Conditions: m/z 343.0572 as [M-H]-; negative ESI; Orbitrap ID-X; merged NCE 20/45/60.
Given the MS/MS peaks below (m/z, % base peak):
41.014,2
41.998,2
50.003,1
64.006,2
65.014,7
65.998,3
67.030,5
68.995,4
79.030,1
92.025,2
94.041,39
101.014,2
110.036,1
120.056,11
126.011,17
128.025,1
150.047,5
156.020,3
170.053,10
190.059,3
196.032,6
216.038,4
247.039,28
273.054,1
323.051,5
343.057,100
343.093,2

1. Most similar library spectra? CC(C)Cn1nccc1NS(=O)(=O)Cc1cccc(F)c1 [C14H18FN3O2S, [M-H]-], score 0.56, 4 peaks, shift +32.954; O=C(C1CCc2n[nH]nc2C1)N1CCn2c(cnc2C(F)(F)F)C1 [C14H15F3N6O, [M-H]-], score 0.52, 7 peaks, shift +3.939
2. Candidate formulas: C16H12N2O7 (+0.1 ppm), C12H9ClN10O (-1.3 ppm), C14H12ClF3N4O (-2.0 ppm), C15H7F3N6O (+3.3 ppm), C9H14F6N2O3S (+4.5 ppm); 63 CHNOPSFCl formulas within 5 ppm
3. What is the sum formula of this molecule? C14H12ClF3N4O
4. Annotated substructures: amide; benzene ring; pyrazole; trifluoromethyl; aryl chloride
5. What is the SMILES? O=C(Nc1ccc(Cl)cc1)c1cnn2c1NCCC2C(F)(F)F
6. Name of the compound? N-(4-chlorophenyl)-7-(trifluoromethyl)-4H,5H,6H,7H-pyrazolo[1,5-a]pyrimidine-3-carboxamide
